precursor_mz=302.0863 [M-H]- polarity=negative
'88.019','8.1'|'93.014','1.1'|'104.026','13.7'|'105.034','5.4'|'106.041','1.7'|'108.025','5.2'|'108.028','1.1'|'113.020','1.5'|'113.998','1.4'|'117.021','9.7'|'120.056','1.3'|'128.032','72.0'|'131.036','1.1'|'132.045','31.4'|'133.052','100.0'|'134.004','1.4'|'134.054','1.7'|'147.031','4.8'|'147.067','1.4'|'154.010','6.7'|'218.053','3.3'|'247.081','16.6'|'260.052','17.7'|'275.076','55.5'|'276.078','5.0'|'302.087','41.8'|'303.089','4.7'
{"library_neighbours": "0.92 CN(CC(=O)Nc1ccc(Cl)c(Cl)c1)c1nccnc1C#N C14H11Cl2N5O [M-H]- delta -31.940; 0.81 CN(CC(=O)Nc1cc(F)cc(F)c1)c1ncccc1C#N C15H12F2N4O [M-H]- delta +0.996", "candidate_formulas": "C14H11F2N5O (+1.4 ppm), C10H18N5O2PS (+5.6 ppm), C7H16F2N5O4P (+9.2 ppm); 44 CHNOPSFCl formulas within 10 ppm", "formula": "C14H11F2N5O", "neutral_losses": "CHN (hydrogen cyanide) to 275.076", "name": "2-[(3-cyanopyrazin-2-yl)(methyl)amino]-N-(3,5-difluorophenyl)acetamide", "smiles": "CN(CC(=O)Nc1cc(F)cc(F)c1)c1nccnc1C#N", "instrument": "Bruker timsTOF Pro 2", "collision_energy": "stepped 20/40/60 eV", "ccs": "166.7"}
